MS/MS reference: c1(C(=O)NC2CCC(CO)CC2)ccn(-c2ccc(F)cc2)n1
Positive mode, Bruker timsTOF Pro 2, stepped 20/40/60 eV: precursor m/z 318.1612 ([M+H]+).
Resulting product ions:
strong at m/z 189.0473.
medium at m/z 318.1616 / 206.0732 / 160.0445 / 134.0409.
weak at m/z 161.0519 / 141.0456 / 107.0299 / 95.0864.
CCS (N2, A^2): 179.3
